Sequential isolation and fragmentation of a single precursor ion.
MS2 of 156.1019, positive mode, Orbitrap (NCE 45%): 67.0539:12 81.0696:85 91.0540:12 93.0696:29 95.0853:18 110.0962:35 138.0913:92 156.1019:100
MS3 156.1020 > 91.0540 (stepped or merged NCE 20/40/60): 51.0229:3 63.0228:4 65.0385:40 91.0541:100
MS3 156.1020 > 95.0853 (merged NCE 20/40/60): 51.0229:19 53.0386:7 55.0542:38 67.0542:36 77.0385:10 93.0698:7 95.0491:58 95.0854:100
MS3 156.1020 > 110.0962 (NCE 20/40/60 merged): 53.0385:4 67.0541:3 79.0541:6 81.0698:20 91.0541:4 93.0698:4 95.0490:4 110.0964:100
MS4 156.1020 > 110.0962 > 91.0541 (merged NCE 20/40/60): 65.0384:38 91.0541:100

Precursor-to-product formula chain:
C8H14NO2+ -(CH7NO2)-> C7H7+
C8H14NO2+ -(CH3NO2)-> C7H11+
C8H14NO2+ -(CH2O2)-> C7H12N+ -(H5N)-> C7H7+
Q: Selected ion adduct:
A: [M+H]+
Q: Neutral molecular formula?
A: C8H13NO2
Q: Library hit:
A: 3-AZABICYCLO[3.2.1]OCTANE-8-CARBOXYLIC ACID
Q: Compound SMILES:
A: O=C(O)C1C2CCC1CNC2
